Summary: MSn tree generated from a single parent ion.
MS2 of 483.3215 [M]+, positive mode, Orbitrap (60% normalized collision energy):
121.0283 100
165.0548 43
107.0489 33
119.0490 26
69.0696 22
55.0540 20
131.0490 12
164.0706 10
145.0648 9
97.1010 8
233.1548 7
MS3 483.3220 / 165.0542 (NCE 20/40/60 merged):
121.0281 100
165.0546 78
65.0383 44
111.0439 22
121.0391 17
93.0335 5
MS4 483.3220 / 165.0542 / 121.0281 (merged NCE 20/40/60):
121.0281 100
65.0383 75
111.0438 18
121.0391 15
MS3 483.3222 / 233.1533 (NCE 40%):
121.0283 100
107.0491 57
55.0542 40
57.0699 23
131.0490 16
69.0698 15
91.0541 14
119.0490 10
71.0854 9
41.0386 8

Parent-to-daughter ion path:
C29H43N2O4+, minus C14H22N2O2 gives C15H21O2+
FORMULA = C29H43N2O4+
NAME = Otilonium
SMILES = CCCCCCCCOc1ccccc1C(=O)Nc1ccc(C(=O)OCC[N+](C)(CC)CC)cc1
